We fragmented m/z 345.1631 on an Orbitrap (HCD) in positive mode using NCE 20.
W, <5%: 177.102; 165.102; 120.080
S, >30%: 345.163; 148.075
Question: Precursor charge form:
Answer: [M+H]+
Question: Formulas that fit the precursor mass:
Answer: C19H24N2O2S (-0.1 ppm), C13H23F3N2O5 (-0.2 ppm), C11H20N8O5 (+0.5 ppm), C16H28ClF3S (+1.7 ppm), C13H27Cl2FN4O (+3.6 ppm); 32 CHNOPSFCl formulas within 5 ppm
Question: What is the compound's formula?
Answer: C19H24N2O2S
Question: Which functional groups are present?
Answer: amide, aniline nitrogen, benzene ring, thiophene
Question: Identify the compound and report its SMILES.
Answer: CN(C)c1cccc(C(=O)NCC2(c3ccsc3)CCOCC2)c1
